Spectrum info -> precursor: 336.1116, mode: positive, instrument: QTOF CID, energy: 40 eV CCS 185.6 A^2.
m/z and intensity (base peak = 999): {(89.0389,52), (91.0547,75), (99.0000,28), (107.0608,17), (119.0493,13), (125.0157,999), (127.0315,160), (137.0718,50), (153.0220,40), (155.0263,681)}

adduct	[M+H]+
formula	C16H18ClN3O3
smiles	COc1ccc(Cl)cc1CNC(=O)Cn1cc2c(n1)CCOC2
name	N-[(5-chloro-2-methoxyphenyl)methyl]-2-{2H,4H,6H,7H-pyrano[4,3-c]pyrazol-2-yl}acetamide
